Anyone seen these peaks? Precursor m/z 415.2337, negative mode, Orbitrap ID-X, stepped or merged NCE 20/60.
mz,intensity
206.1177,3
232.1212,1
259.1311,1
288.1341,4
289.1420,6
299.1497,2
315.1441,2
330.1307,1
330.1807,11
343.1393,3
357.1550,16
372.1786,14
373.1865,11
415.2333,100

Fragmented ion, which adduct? [M-H]-
Candidate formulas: C21H35F2N2O2P (+1.3 ppm), C15H37N4O7P (+2.4 ppm), C20H34F2N4OS (-2.8 ppm), C22H32N4O4 (-3.3 ppm); 36 CHNOPSFCl formulas within 5 ppm
Give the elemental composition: C22H32N4O4
Assigned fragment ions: 373.1865 C19H25N4O4-; 372.1786 C19H24N4O4-; 357.1550 C18H21N4O4-
Classification: Imidazopyrimidines / Purines and purine derivatives
What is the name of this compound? Tonapofylline
Structure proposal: CCCn1c(=O)c2[nH]c(C34CCC(CCC(=O)O)(CC3)CC4)nc2n(CCC)c1=O
